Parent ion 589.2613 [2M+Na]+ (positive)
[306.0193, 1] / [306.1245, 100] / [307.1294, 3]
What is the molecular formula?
C13H21N3O2S
Instrument:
Bruker timsTOF Pro 2
CE:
stepped 20/40/60 eV
Collision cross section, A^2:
235.2
